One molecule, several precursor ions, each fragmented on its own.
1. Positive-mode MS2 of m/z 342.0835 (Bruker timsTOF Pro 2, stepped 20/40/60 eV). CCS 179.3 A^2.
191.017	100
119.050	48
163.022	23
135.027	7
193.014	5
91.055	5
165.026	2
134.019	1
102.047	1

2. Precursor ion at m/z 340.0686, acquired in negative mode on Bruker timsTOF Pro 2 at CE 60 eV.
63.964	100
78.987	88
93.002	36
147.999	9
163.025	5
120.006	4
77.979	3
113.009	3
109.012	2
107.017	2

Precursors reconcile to 341.0762 from 342.0835 as [M+H]+; 341.0759 from 340.0686 as [M-H]-.
Question: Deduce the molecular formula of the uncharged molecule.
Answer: C15H19NO4S2
Question: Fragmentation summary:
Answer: from the [M+H]+ precursor, 191.017 C10H7O2S+, 163.022 C9H7OS+, 135.027 C8H7S+
Question: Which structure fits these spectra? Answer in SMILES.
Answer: CCS(=O)(=O)CC(C)NC(=O)c1ccc(-c2ccc(C)o2)s1
